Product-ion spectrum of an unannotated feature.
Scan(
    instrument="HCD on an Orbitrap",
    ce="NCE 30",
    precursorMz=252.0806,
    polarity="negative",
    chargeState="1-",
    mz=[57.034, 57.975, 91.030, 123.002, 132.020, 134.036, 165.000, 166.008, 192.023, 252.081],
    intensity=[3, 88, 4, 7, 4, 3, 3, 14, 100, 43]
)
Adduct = [M-H]-
Formula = C11H15N3O2S
Name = Verdiperstat
Smiles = CC(C)OCCn1c(=S)[nH]c(=O)c2[nH]ccc21
